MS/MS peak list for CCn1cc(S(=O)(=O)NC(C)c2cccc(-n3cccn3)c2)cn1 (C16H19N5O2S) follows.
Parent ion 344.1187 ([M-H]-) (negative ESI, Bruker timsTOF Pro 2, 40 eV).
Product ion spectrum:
67.0312 ... 6, 95.0620 ... 100, 143.0617 ... 11, 159.0233 ... 97, 200.0502 ... 6
Ion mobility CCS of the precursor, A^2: 181.1
